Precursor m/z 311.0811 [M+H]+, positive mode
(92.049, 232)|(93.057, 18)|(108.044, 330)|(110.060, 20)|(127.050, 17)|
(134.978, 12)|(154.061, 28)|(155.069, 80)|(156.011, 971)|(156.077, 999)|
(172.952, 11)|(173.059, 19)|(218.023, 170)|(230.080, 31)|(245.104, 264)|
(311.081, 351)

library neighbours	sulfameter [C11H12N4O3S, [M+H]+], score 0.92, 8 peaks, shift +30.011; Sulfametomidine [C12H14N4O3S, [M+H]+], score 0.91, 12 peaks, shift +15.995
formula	C12H14N4O4S
class	Benzenesulfonamides
smiles	COc1cc(NS(=O)(=O)c2ccc(N)cc2)nc(OC)n1
name	sulfadimethoxine
instrument	Orbitrap ID-X
collision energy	NCE 30%
